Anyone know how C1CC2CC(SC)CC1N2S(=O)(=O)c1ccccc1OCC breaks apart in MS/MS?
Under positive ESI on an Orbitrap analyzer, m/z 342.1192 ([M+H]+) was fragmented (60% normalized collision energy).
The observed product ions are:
141.0002, 999
113.0052, 703
44.9792, 82
65.0383, 57
108.0804, 55
95.0488, 51
91.0539, 42
121.0281, 39
139.0210, 35
80.0491, 35
125.0053, 30
85.0103, 29
110.0961, 26
93.0695, 25
